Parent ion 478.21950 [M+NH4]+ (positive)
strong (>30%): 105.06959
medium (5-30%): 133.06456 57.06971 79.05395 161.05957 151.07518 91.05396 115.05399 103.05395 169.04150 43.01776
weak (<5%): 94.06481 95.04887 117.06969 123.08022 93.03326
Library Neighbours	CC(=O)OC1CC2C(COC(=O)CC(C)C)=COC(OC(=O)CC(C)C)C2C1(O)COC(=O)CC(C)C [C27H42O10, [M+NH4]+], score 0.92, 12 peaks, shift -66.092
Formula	C22H33ClO8
Fragments	169.04150 C9H10ClO+; 161.05957 C10H9O2+; 151.07518 C9H11O2+; 133.06456 C9H9O+; 105.06959 C8H9+; 91.05396 C7H7+; 79.05395 C6H7+; 57.06971 C4H9+
Diagnostic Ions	57.06971 = butyl cation
Smiles	O(C(=O)CC(C)C)C1OC=C(COC(=O)CC(C)C)C2CC(OC(C)=O)C(O)(CCl)C12
Name	Chlorovaltrate K
Instrument	Orbitrap ID-X
Collision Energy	60% (normalized)
